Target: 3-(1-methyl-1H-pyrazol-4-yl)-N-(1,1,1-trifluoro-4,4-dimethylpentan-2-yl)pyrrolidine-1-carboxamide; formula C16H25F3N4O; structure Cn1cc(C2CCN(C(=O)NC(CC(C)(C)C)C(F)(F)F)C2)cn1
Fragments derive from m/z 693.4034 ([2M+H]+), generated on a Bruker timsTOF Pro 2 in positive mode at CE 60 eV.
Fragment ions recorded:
m/z,rel_int %,annotation
123.091,99,C7H11N2+
135.091,17,C8H11N2+
135.094,17,
152.119,100,
178.097,59,C9H12N3O+
CCS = 262.5
